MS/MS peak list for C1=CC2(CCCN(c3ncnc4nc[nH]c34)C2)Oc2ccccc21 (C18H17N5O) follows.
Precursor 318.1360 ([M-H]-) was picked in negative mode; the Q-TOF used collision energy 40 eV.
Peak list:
dominant (above 30% of base peak):
133.0395,134.0476 [C5H4N5-],146.0473 [C6H4N5-],211.0870,318.1361 [C18H16N5O-]
intermediate (5-30%):
107.0360,117.0212 [C5HN4-],118.0280,144.0315 [C6H2N5-],210.0780 [C11H8N5-],224.0937 [C12H10N5-],290.1062 [C16H12N5O-]
